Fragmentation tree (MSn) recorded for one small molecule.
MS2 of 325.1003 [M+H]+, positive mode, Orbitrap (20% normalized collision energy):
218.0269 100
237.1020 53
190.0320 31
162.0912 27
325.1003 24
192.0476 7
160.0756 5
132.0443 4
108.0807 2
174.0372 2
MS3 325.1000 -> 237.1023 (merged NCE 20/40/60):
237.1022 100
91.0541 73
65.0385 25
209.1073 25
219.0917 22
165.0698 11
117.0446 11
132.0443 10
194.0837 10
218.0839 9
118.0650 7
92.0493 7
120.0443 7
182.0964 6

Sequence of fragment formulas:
C18H17N2O2S+ -(C3H4OS)-> C15H13N2O+
1. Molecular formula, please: C18H16N2O2S
2. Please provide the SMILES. Cc1ccc(N2C(=O)CCSC23C(=O)Nc2ccccc23)cc1
